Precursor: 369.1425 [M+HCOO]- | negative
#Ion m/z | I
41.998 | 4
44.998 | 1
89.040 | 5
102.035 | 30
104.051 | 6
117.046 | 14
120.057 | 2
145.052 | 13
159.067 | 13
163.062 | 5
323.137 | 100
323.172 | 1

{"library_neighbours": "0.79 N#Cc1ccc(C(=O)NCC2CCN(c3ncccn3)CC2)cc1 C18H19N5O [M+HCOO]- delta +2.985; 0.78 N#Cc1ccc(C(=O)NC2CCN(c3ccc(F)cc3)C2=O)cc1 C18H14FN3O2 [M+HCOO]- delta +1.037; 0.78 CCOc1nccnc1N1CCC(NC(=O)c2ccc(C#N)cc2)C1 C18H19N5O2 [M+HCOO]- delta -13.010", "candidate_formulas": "C15H24N4S2 (+0.2 ppm), C15H16N8O (-1.3 ppm), C9H21ClF4N6 (-2.9 ppm), C12H22F2N4O2S (+3.5 ppm); 20 CHNOPSFCl formulas within 5 ppm", "formula": "C15H16N8O", "fragments": "323.137 C15H15N8O-, 159.067 C8H7N4-, 145.052 C7H5N4-", "diagnostic_ions": "41.998 = cyanate", "name": "2-(5-phenyl-2H-1,2,3,4-tetrazol-2-yl)-N-{5H,6H,7H,8H-[1,2,4]triazolo[1,5-a]pyridin-6-yl}acetamide", "smiles": "O=C(Cn1nnc(-c2ccccc2)n1)NC1CCc2ncnn2C1", "instrument": "Orbitrap ID-X, MSn scans merged into one pseudo-MS2", "collision_energy": "NCE 15/20/40/60 merged"}
